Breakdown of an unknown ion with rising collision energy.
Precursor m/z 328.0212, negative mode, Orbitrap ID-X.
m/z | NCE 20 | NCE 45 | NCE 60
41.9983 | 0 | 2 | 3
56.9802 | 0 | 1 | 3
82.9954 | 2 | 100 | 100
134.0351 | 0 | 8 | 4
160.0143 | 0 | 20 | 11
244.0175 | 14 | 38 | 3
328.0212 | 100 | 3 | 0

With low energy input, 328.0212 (C15H10N3O2S2-) is the prominent product ion; with high energy input, 82.9954 (C4H3S-) is.
{"adduct": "[M-H]-", "fragments": "244.0175 C11H6N3O2S-; 82.9954 C4H3S-", "formula": "C15H11N3O2S2", "smiles": "O=C(Nc1cccc(NC(=O)c2cccs2)n1)c1cccs1"}
